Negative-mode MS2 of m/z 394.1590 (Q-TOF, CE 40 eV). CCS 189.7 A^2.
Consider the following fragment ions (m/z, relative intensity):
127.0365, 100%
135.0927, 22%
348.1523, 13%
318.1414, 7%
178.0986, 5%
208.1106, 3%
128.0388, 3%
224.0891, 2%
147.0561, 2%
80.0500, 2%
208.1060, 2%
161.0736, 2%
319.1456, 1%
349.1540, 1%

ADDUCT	[M+HCOO]-
FORMULA	C18H21F2N3O2
GROUPS	amide; benzene ring; pyrazole; aryl fluoride
SMILES	Cc1c(C2OCCC2C(=O)NCCc2ccc(F)c(F)c2)cnn1C
